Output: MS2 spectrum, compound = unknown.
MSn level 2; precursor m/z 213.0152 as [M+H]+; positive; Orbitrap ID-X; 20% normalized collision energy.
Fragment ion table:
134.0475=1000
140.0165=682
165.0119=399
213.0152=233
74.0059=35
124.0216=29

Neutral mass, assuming [M+H]+: 213.0152 - 1.0073 = 212.0079 Da.
Note: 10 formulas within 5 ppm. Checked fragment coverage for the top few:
C8H8N2OS2 +0.6 ppm, 100%
C13H2F2O +2.6 ppm, 0%
C10H3F3O2 -2.8 ppm, 0%
C5H9O7P -3.1 ppm, 0%
C5H9FN2O2S2 -4.8 ppm, 2%
Under C8H8N2OS2, m/z 140.0165 reads as C6H6NOS+; under C5H9FN2O2S2 it has no valid formula.
Formula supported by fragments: C8H8N2OS2, +0.6 ppm, RDBE 6.
Assign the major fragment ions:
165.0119 C7H5N2OS+, loss of methanethiol (CH4S)
140.0165 C6H6NOS+, loss of C2H3NS
74.0059 C2H4NS+, loss of C6H5NOS
For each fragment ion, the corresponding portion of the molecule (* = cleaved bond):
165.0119 *C1=N[S+]([O-])c2ccccc2N1
140.0165 *Nc1ccccc1[S+](*)[O-]
74.0059 *N=C(*)SC
Our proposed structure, c1cccc2c1NC(SC)=N[S+]2[O-], matches the formula C8H8N2OS2.
Note: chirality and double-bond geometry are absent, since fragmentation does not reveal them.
